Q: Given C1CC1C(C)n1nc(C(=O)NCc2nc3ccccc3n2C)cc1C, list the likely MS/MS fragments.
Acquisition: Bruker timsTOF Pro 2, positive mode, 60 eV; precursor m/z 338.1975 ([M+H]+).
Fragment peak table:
#mass/charge;height
145.077;100
109.040;21
128.050;8
118.065;7
77.039;6
92.050;6
103.042;6
104.049;4
117.058;3
129.046;3
91.055;3
130.053;2
CCS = 190.1
